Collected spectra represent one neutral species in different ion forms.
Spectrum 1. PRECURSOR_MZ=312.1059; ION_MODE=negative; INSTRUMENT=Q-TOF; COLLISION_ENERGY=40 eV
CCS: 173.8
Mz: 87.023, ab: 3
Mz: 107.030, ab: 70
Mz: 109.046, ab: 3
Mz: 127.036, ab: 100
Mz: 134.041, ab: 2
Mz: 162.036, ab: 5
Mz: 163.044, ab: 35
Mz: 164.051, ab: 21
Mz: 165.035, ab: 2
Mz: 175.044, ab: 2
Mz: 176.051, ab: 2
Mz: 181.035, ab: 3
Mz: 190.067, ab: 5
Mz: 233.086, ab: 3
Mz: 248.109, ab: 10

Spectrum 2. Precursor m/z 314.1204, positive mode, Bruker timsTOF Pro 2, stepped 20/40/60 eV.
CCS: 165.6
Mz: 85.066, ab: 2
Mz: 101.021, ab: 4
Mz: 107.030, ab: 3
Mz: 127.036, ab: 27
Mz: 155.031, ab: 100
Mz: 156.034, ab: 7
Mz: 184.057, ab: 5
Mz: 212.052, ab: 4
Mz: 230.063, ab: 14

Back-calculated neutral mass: 313.1132 from 312.1059 as [M-H]-, 313.1131 from 314.1204 as [M+H]+.
FORMULA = C15H17F2NO4
FRAGMENTS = from the [M+H]+ precursor, 230.063 C10H10F2NO3+, 212.052 C10H8F2NO2+, 184.057 C9H8F2NO+, 155.031 C8H5F2O+, 127.036 C7H5F2+
SMILES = Cc1cc(F)c(C(=O)N(CC(=O)O)C2CCOCC2)cc1F
